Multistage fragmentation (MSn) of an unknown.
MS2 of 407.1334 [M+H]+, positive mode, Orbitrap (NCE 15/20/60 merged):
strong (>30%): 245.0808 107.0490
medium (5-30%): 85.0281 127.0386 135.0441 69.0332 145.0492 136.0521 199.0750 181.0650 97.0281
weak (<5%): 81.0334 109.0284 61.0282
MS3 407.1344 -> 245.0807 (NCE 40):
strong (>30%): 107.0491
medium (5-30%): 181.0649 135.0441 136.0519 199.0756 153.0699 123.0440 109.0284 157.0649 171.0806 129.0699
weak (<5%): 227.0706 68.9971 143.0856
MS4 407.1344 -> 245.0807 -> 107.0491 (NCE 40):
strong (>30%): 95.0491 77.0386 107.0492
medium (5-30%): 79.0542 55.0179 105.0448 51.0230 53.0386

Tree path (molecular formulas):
C20H23O9+ -(C6H10O5)-> C14H13O4+ -(C7H6O3)-> C7H7O+
1. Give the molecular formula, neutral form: C20H22O9
2. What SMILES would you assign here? OCC1OC(Oc2cc(O)cc(C=Cc3ccc(O)c(O)c3)c2)C(O)C(O)C1O
3. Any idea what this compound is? Astringin
